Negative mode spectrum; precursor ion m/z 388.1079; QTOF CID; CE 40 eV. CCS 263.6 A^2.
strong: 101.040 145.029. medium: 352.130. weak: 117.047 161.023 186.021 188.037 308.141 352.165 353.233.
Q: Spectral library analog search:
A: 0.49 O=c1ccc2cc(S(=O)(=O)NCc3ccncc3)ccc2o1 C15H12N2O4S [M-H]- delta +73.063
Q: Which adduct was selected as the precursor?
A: [M+Cl]-
Q: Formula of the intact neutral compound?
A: C19H19N3O4
Q: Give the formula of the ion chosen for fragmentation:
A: C19H19ClN3O4-
Q: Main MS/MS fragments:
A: 352.130 C19H18N3O4-; 308.141 C18H18N3O2-; 188.037 C10H6NO3-; 145.029 C9H5O2-; 101.040 C8H5-
Q: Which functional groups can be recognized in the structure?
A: amide, benzene ring, pyrazole
Q: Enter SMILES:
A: CCn1nccc1C1OCCC1NC(=O)c1coc(=O)c2ccccc12
Q: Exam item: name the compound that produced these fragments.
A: N-[(2S,3S)-2-(1-ethyl-1H-pyrazol-5-yl)oxolan-3-yl]-1-oxo-1H-isochromene-4-carboxamide
